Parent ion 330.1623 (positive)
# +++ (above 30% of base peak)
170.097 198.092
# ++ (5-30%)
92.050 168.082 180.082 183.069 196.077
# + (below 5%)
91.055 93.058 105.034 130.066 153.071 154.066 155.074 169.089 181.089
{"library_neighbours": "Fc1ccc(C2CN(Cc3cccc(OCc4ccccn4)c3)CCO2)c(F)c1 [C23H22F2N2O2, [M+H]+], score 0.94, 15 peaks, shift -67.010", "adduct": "[M+H]+", "neutral_mass": "329.1540", "formula": "C18H20FN3O2", "groups": "amide; tertiary amine; benzene ring; pyridine; pyrrolidine", "smiles": "NC(=O)C1CC(F)CN1Cc1cccc(OCc2ccccn2)c1", "instrument": "Bruker timsTOF Pro 2", "collision_energy": "40 eV", "ccs": "169.7"}
